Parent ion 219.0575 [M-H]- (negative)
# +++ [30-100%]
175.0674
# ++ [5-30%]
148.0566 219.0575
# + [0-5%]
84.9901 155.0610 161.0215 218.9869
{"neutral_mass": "220.0648", "candidate_formulas": "C11H9FN2O2 (-0.1 ppm), C8H13ClF4 (+2.7 ppm), C6H12F4N2S (-4.3 ppm); 6 CHNOPSFCl formulas within 5 ppm", "formula": "C11H9FN2O2", "smiles": "c1c(-c2ccc(F)c(C(=O)O)c2)cnn1C", "instrument": "Orbitrap ID-X", "collision_energy": "15% (normalized)"}
